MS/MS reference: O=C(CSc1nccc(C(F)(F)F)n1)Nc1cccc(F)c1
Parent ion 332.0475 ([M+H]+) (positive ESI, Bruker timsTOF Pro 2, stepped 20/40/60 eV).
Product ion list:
71.991 = 0.02
98.007 = 0.05
107.011 = 0.03
110.022 = 0.06
114.016 = 0.03
115.997 = 0.04
129.027 = 0.02
134.022 = 0.04
135.030 = 0.03
147.017 = 0.06
149.033 = 0.07
165.994 = 0.10
172.999 = 0.03
193.005 = 1.00
195.001 = 0.06
221.000 = 0.47
222.997 = 0.03
